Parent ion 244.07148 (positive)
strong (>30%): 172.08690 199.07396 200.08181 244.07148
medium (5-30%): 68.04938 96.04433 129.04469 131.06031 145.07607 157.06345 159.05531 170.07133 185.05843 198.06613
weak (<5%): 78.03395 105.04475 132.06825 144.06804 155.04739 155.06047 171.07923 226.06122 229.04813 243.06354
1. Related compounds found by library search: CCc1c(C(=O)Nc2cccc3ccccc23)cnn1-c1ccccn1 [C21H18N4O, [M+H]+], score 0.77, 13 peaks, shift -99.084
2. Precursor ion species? [M+H]+
3. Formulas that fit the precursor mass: C12H9N3O3 (-0.8 ppm), C7H9F4N3O2 (+4.6 ppm), C7H18ClN3S2 (+4.7 ppm), C6H15Cl2N5O (-4.8 ppm); 10 CHNOPSFCl formulas within 5 ppm
4. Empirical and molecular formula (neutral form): C12H9N3O3
5. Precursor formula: C12H10N3O3+
6. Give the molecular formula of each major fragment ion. 200.08181 C11H10N3O+; 199.07396 C11H9N3O+; 198.06613 C11H8N3O+; 185.05843 C10H7N3O+; 172.08690 C10H10N3+
7. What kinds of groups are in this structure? carboxylic acid, pyridine, pyrimidine
8. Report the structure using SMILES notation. Cn1c(C(=O)O)cc2c(=O)n3ccccc3nc21
9. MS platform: Orbitrap ID-X
10. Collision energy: 45% (normalized)
